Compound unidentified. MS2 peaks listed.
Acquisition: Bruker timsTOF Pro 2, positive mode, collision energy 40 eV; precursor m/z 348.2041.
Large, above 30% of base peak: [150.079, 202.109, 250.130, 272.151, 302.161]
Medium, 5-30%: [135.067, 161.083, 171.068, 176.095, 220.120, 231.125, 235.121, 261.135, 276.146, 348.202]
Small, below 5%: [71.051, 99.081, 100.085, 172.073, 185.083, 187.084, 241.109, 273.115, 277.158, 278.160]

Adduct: [M+H]+. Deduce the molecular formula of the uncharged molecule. C17H25N5O3. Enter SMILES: CCOC1CC(N(C)c2ncnc3c2ncn3CC2(CO)COC2)C1.
